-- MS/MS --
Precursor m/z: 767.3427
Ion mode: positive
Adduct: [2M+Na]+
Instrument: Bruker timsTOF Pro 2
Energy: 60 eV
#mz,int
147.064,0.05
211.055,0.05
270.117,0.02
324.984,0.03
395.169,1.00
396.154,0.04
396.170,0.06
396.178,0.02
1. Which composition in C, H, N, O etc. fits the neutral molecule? C17H23F3N4O2
2. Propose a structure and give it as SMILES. COCCC(=O)NC1CCC2CN(c3nccc(C(F)(F)F)n3)CC2C1
3. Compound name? 3-methoxy-N-{2-[4-(trifluoromethyl)pyrimidin-2-yl]-octahydro-1H-isoindol-5-yl}propanamide
